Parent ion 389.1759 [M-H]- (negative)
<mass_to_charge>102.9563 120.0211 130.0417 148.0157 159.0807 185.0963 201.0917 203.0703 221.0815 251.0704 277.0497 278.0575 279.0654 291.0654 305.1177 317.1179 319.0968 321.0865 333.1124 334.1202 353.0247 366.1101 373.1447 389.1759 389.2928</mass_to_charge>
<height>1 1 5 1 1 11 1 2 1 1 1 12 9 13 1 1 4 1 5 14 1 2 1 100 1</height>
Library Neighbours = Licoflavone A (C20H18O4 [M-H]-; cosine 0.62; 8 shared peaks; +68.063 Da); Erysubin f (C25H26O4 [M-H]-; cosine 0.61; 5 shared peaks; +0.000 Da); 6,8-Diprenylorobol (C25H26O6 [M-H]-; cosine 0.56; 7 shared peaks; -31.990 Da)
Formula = C25H26O4
Neutral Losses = C4H8 (butene) to 333.1124
Np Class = Shikimates and Phenylpropanoids; Flavonoids
Name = Licoflavone B
Smiles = CC(C)=CCc1cc(-c2cc(=O)c3cc(CC=C(C)C)c(O)cc3o2)ccc1O
Main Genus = Glycyrrhiza
Instrument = Orbitrap ID-X
Collision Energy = stepped or merged NCE 20/60
